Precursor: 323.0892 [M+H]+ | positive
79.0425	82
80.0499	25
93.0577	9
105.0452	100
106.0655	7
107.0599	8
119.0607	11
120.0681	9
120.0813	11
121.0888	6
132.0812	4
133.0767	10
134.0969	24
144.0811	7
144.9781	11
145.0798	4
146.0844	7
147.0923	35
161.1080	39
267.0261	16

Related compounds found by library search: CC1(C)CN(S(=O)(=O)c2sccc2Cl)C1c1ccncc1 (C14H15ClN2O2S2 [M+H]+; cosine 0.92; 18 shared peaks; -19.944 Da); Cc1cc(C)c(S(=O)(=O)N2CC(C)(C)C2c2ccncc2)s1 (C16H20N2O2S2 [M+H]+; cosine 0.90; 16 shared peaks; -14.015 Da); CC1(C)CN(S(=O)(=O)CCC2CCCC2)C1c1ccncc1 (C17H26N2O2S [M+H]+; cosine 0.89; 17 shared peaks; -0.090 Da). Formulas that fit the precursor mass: C14H18Cl2F2N2 (+1.3 ppm), C9H16Cl2N8O (-1.5 ppm), C15H18N2O2S2 (+3.0 ppm), C12H14ClF3N4O (+3.4 ppm); 87 CHNOPSFCl formulas within 10 ppm. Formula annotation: C15H18N2O2S2. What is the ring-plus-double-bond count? 8. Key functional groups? sulfonamide; pyridine; thiophene. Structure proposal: N1(S(=O)(=O)c2cc(C)cs2)CC(C)(C)C1c1ccncc1. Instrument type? Bruker timsTOF Pro 2. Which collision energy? 40 eV. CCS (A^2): 177.0.
